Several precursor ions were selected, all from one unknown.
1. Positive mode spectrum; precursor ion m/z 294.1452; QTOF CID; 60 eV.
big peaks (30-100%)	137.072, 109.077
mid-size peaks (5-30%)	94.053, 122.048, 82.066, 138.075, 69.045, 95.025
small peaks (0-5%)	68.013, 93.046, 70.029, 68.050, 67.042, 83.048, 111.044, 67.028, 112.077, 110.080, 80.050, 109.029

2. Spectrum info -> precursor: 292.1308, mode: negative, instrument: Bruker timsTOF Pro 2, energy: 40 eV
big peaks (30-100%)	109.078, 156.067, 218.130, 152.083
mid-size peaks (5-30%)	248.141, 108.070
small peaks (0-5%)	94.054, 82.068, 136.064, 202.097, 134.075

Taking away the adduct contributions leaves 293.1379 from 294.1452 as [M+H]+; 293.1381 from 292.1308 as [M-H]-.
Formula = C14H19N3O4
Fragments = from the [M+H]+ precursor, 137.072 C7H9N2O+, 122.048 C6H6N2O+, 109.077 C6H9N2+, 94.053 C5H6N2+, 82.066 C5H8N+
Smiles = CC(C)c1nc(C(=O)N2CC3COCC3(C(=O)O)C2)c[nH]1
Name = rac-(3aR,6aR)-5-[2-(propan-2-yl)-1H-imidazole-4-carbonyl]-hexahydro-1H-furo[3,4-c]pyrrole-3a-carboxylic acid
